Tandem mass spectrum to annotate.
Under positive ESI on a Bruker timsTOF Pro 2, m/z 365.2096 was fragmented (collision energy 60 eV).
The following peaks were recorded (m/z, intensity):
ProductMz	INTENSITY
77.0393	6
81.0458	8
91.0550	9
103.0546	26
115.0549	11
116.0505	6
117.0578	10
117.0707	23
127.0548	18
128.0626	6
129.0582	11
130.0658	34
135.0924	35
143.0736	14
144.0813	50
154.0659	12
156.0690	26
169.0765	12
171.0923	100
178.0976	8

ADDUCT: [M+H]+
FORMULA: C20H24N6O
SMILES: CC(NC(=O)N1CCC(c2ccn[nH]2)CC1)c1ccc(-n2cccn2)cc1
